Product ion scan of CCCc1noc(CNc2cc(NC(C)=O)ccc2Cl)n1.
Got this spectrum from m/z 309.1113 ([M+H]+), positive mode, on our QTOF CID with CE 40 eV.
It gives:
93.058: 22, 119.061: 93, 120.069: 88, 127.019: 126, 155.038: 999, 156.022: 34, 197.049: 917
